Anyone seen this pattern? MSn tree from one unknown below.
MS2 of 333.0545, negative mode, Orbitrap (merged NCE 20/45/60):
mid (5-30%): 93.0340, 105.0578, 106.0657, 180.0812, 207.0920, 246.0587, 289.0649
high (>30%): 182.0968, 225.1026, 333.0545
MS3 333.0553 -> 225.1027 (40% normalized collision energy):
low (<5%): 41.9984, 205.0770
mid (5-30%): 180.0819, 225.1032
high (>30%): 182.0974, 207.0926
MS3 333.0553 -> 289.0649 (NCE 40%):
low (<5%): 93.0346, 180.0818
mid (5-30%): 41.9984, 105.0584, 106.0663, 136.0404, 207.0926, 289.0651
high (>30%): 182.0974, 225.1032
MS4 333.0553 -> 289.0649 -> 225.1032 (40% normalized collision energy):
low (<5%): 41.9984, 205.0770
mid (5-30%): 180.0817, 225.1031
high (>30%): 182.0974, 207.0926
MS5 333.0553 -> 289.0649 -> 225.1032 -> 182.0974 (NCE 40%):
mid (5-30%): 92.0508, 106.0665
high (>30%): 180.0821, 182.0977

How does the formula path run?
C15H13N2O5S- -(CO2)-> C14H13N2O3S-
Question: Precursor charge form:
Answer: [M-H]-
Question: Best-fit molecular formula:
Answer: C15H14N2O5S
Question: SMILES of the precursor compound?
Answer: Cc1cc(NS(=O)(=O)c2ccc(C(N)=O)cc2)ccc1C(=O)O
